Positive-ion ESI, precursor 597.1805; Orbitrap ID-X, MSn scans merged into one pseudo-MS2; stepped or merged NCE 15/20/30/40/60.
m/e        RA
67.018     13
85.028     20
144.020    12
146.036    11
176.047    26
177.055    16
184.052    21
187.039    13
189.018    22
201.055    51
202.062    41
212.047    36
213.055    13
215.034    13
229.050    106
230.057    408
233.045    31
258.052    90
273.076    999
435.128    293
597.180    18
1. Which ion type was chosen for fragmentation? [M+H]+
2. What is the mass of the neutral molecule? 596.1741
3. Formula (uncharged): C27H32O15
4. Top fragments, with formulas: 435.128 C21H23O10+; 273.076 C15H13O5+; 230.057 C13H10O4+
5. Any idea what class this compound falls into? Naphthopyrans
6. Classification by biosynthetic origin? Polyketides > Xanthones > Methyl xanthones
7. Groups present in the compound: phenol; alcohol; methoxy; glycoside; benzene ring
8. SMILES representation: COc1cc(OC2OC(COC3OC(CO)C(O)C(O)C3O)C(O)C(O)C2O)c2c(c1)cc(O)c1c(=O)cc(C)oc12
9. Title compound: Isorubrofusarin-6-O-|A-gentiobioside
10. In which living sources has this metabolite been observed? Senna tora, Senna obtusifolia
